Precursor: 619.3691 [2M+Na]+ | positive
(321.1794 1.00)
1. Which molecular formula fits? C15H26N2O4
2. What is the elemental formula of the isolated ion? C30H52N4NaO8+
3. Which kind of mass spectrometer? Bruker timsTOF Pro 2
4. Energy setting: 40 eV
5. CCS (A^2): 238.7
